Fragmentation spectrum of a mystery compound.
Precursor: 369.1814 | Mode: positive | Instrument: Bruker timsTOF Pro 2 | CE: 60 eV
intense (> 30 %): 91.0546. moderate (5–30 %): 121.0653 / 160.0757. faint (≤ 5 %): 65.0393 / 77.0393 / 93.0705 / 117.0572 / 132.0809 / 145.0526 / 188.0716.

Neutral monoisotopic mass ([M+H]+): 369.1814 - 1.0073 = 368.1741 Da
Elemental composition C21H24N2O4 (+1.4 ppm, RDBE 11), picked from 71 formulas within 10 ppm.
Explaining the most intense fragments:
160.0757 C10H10NO+, loss of C11H15NO3
121.0653 C8H9O+, loss of C13H16N2O3
93.0705 C7H9+, loss of C14H16N2O4
91.0546 C7H7+, loss of C14H18N2O4; benzyl/tropylium
For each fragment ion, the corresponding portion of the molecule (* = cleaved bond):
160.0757 *c1ccc2c(c1)NC(=O)C2(C)C
121.0653 *Cc1ccccc1OC
93.0705 *Cc1ccccc1*
91.0546 *Cc1ccccc1*
We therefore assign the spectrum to COc1ccccc1CN(CCO)C(=O)c1ccc2c(c1)NC(=O)C2(C)C, a compound of formula C21H24N2O4.
